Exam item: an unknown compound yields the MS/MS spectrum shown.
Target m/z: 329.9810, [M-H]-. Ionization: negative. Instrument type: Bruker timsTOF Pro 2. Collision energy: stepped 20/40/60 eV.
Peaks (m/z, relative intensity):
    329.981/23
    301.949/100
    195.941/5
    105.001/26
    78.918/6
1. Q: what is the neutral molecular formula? C12H14BrNO3S
2. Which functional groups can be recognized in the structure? sulfonamide; benzene ring; aryl bromide
3. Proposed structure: O=S(=O)(NC1CCOc2c(Br)cccc21)C1CC1
